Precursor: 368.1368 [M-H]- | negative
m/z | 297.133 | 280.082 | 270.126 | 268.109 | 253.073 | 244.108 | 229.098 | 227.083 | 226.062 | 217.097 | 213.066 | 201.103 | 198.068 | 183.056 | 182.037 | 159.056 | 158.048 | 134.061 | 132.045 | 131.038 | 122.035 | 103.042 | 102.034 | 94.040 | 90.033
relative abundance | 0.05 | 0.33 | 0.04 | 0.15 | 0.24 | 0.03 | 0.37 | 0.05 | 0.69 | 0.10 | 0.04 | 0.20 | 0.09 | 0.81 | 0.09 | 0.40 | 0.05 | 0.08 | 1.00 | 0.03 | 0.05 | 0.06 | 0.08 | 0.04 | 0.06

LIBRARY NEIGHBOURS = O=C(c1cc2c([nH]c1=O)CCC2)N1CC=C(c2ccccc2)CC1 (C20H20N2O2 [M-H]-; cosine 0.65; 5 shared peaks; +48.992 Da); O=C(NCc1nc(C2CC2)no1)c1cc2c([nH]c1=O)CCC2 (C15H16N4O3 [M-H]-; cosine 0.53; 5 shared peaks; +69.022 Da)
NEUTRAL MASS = 369.1437
FORMULA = C18H19N5O4
PRECURSOR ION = C18H18N5O4-
SMILES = n1oc2nc(C3CC3)cc(C(=O)Nc3cnn(CC(=O)O)c3)c2c1C(C)C
NAME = 2-{4-[6-cyclopropyl-3-(propan-2-yl)-[1,2]oxazolo[5,4-b]pyridine-4-amido]-1H-pyrazol-1-yl}acetic acid
INSTRUMENT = Bruker timsTOF Pro 2
COLLISION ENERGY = 40 eV
CCS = 204.2
